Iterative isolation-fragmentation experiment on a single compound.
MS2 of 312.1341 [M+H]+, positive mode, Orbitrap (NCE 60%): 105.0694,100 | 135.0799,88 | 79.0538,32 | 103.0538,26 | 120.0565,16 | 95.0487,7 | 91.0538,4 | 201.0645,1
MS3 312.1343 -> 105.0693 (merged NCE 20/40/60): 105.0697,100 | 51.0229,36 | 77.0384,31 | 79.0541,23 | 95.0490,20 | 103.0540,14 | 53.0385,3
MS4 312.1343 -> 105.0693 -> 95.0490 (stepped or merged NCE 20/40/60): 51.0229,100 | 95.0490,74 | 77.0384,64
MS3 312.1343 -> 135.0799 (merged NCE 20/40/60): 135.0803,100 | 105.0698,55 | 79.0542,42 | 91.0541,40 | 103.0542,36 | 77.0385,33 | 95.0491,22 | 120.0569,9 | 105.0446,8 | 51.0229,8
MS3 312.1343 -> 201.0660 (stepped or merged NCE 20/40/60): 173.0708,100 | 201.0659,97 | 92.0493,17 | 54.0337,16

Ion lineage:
C17H18N3O3+ -(C9H9N3O3)-> C8H9+
C17H18N3O3+ -(C8H7N3O2)-> C9H11O+
FORMULA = C17H17N3O3
SMILES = O=c1ccc(-c2nc(C)no2)cn1CCc1ccc(OC)cc1
